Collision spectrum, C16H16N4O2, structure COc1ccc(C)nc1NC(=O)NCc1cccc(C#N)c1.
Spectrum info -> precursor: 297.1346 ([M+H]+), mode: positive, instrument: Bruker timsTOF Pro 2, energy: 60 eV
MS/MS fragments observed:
89.0388 (13, C7H5+), 92.0500 (25, C6H6N+), 94.0529 (5, C5H6N2+), 95.0607 (33, C5H7N2+), 96.0683 (21, C5H8N2+), 97.0525 (3), 116.0500 (25, C8H6N+), 122.0482 (5, C6H6N2O+), 123.0557 (23, C6H7N2O+), 124.0636 (100, C6H8N2O+), 139.0871 (5, C7H11N2O+), 150.0432 (13, C7H6N2O2+)
Ion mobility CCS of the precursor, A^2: 173.3
